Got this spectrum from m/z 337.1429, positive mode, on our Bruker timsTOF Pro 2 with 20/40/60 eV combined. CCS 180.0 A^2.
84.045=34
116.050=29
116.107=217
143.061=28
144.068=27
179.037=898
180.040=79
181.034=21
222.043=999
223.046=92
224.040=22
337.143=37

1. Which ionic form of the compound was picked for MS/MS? [M+H]+
2. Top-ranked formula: C16H21ClN4O2
3. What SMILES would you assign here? CC1COCCCN1C(=O)NCc1nc2cccc(Cl)c2n1C
